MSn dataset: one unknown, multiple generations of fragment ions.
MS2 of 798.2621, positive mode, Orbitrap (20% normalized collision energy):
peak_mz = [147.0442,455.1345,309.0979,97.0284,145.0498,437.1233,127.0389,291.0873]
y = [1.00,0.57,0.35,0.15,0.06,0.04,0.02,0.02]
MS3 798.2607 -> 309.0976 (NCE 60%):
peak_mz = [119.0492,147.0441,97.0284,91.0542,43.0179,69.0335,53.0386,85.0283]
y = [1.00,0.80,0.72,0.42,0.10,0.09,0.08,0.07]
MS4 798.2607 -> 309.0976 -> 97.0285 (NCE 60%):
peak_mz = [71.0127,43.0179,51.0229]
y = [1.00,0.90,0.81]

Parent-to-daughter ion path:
C39H44NO17+ -(C24H27NO10)-> C15H17O7+ -(C10H12O5)-> C5H5O2+
ADDUCT	[M+NH4]+
FORMULA	C39H40O17
SMILES	O=C(C=Cc1ccc(O)cc1)OCC1OC(OC2(CO)OC(CO)C(OC(=O)C=Cc3ccc(O)cc3)C2O)C(OC(=O)C=Cc2ccc(O)cc2)C(O)C1O
NAME	Myricadenin A
